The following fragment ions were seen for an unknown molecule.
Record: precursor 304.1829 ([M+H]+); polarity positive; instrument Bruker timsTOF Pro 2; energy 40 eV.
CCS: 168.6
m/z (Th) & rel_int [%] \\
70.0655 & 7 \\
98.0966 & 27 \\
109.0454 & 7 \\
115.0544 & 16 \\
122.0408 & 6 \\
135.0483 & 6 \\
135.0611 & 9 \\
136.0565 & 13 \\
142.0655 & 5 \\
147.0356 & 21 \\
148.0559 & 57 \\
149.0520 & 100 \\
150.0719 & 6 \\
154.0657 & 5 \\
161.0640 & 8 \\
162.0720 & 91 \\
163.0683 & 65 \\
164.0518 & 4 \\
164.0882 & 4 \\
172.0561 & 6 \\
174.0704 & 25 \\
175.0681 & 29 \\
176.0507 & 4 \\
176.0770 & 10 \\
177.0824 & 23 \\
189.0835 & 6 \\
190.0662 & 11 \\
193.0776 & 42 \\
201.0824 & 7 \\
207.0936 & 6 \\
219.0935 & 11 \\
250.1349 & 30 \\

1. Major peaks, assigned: 163.0683 C9H8FN2+, 162.0720 C10H9FN+, 149.0520 C8H6FN2+
2. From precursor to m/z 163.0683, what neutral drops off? C8H15NO
3. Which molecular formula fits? C17H22FN3O
4. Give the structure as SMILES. CN(CC1CC1)CC1CN(c2cccc(F)c2C#N)CCO1
